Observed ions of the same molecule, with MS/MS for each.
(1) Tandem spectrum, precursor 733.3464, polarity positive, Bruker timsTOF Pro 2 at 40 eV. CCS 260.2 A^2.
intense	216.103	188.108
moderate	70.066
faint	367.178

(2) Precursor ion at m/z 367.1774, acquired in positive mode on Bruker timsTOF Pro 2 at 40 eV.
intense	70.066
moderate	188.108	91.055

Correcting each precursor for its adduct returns 366.1696 from 733.3464 as [2M+H]+, 366.1701 from 367.1774 as [M+H]+.
{"formula": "C20H22N4O3", "fragments": "from the [2M+H]+ precursor, 216.103 C13H14NO2+; 188.108 C12H14NO+; 70.066 C4H8N+", "smiles": "NC(=O)Nc1cccc(NC(=O)C2CCCN2C(=O)Cc2ccccc2)c1", "name": "N-[3-(carbamoylamino)phenyl]-1-(2-phenylacetyl)pyrrolidine-2-carboxamide"}
